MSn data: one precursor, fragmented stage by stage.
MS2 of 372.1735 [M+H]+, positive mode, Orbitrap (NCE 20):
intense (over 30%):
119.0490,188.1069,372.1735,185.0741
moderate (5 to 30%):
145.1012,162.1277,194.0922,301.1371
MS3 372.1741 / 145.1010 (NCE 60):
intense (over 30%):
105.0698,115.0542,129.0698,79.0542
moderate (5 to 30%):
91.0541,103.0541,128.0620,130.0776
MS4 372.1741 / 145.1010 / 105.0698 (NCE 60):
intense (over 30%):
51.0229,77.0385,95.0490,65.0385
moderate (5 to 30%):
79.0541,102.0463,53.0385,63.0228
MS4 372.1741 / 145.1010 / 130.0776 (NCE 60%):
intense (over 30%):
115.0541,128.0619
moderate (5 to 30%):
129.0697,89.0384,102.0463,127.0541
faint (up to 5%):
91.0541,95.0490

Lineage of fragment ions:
C20H26N3O2S+, minus C9H13N3O2S gives C11H13+, minus C3H4 gives C8H9+
C20H26N3O2S+, minus C9H13N3O2S gives C11H13+, minus CH3 gives C10H10+
FORMULA: C20H25N3O2S
SMILES: CCNC(=O)c1cc(NC(=O)N2CCCC2c2cccc(C)c2)c(C)s1
